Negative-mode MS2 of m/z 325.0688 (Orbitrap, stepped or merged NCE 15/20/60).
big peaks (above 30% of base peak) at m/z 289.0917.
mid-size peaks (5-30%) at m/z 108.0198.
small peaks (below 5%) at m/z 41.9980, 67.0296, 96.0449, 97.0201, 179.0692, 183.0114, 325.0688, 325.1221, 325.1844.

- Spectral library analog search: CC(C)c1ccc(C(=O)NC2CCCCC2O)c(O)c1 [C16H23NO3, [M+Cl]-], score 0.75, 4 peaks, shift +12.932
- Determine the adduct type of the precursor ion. [M+Cl]-
- Formula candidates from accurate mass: C11H13F3N4O2 (+1.2 ppm), C14H15FN4S (-2.6 ppm), C16H16ClFN2 (+2.7 ppm), C8H14F4N4O3 (-2.8 ppm); 18 CHNOPSFCl formulas within 5 ppm
- Which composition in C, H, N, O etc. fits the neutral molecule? C11H13F3N4O2
- Deduced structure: O=C1CCCC(C(=O)Nc2cnn(CC(F)(F)F)c2)N1
